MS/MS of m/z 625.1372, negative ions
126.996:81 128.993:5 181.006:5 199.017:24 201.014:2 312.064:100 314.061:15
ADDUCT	[2M-H]-
FORMULA	C14H16ClNO5
RDBE	7
SMILES	CC(Oc1ccccc1Cl)C(=O)N1CCOCC1C(=O)O
INSTRUMENT	Bruker timsTOF Pro 2
COLLISION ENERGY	stepped 20/40/60 eV
CCS	236.9
